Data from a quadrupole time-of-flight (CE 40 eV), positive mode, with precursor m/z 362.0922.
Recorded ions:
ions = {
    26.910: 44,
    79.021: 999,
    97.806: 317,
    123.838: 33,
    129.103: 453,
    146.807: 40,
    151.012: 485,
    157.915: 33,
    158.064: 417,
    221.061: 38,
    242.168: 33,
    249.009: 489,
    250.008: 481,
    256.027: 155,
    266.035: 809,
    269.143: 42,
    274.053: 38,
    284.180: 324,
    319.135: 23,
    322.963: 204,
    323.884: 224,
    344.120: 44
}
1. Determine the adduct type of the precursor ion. [M+H]+
2. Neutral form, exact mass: 361.0845
3. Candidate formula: C15H15N5O4S
4. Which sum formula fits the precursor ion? C15H16N5O4S+
5. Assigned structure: n12ncnc1NS(=O)(=O)c1cc(C(=O)NC3C=CC(CO)C3)ccc1-2
